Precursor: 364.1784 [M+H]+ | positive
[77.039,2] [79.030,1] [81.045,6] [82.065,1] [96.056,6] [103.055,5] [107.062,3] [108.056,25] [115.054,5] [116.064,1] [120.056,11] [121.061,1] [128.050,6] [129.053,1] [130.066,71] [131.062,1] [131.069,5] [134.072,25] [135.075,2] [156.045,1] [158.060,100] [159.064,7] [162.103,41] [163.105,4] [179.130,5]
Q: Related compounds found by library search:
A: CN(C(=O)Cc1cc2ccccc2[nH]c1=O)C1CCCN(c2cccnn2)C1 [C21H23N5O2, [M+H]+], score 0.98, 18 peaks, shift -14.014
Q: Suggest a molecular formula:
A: C20H21N5O2
Q: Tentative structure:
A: c1cnnc(N2CCCC(NC(=O)Cc3cc4ccccc4[nH]c3=O)C2)c1
Q: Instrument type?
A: Bruker timsTOF Pro 2
Q: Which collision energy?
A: 60 eV
